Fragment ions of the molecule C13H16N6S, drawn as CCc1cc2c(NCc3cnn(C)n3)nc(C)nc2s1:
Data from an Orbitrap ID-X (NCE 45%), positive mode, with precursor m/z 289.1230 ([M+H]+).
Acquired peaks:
> 69.0446   0.07
> 96.0555   1.00
> 177.0482   0.30
> 194.0747   0.09
> 289.1234   0.09
